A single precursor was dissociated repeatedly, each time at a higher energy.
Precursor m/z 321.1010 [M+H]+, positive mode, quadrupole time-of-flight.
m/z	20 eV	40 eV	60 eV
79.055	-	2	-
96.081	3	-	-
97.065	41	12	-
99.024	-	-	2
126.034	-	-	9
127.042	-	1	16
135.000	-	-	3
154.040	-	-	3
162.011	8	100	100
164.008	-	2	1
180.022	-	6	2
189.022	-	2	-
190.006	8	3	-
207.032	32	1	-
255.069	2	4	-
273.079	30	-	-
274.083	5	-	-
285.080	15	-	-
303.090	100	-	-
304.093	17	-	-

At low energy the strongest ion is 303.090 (C16H16ClN2O2+), but at high energy 162.011 (C9H5ClN+) outgrows it.
1. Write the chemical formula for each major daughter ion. 303.090 C16H16ClN2O2+, 285.080 C16H14ClN2O+, 273.079 C15H14ClN2O+, 207.032 C10H8ClN2O+, 162.011 C9H5ClN+, 127.042 C9H5N+, 97.065 C6H9O+
2. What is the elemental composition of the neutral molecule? C16H17ClN2O3
3. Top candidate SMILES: O=C(NCC1(O)CCOCC1)c1ccc2ccc(Cl)cc2n1
